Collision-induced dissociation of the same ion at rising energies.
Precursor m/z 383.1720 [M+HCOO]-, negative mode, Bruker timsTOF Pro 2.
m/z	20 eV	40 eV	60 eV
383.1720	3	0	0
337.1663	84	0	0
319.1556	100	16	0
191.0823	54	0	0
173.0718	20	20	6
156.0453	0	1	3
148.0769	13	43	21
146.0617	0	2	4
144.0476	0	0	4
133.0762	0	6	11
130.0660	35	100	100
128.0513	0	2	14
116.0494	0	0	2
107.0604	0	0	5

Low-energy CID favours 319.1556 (C19H19N4O-), whereas high-energy CID favours 130.0660 (C9H8N-).
Fragment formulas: 337.1663 C19H21N4O2-; 319.1556 C19H19N4O-; 191.0823 C10H11N2O2-; 173.0718 C10H9N2O-; 148.0769 C9H10NO-; 133.0762 C8H9N2-; 130.0660 C9H8N-; 128.0513 C9H6N-
Determine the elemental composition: C19H22N4O2
In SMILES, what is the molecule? O=C(NCCc1cnc(C2CC2)nc1)NC1c2ccccc2CC1O
Exam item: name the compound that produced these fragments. 1-[2-(2-cyclopropylpyrimidin-5-yl)ethyl]-3-[(1R,2S)-2-hydroxy-2,3-dihydro-1H-inden-1-yl]urea
